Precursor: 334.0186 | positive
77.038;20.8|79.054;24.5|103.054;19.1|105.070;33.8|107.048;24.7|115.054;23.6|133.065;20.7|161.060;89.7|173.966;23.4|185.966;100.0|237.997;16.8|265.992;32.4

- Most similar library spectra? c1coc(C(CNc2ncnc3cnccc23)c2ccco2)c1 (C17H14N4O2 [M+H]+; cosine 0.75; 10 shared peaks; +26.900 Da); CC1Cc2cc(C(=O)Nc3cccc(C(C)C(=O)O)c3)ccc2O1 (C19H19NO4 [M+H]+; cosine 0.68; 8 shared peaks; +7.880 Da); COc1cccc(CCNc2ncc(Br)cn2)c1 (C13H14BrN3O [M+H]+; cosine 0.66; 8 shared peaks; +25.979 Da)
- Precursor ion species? [M+H]+
- Which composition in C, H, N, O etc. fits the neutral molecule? C14H12BrN3O2
- Annotate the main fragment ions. 185.966 C5H5BrN3+; 161.060 C10H9O2+; 105.070 C8H9+
- Structure, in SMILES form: C(CNc1ncc(Br)cn1)(c1ccco1)c1ccco1
- So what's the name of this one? N-[2,2-Bis(furan-2-yl)ethyl]-5-bromopyrimidin-2-amine
- Instrument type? Orbitrap ID-X, MSn scans merged into one pseudo-MS2
- Which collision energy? NCE 15/20/40/60 merged
